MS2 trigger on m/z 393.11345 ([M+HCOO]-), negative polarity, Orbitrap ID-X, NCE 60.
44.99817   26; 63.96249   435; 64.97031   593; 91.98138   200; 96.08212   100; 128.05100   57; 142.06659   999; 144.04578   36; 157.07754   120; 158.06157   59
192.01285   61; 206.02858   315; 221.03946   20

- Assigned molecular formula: C17H20N2O4S
- Structure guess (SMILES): CCC1C(C(=O)O)CCN1S(=O)(=O)c1c(C)ccc2cccnc12
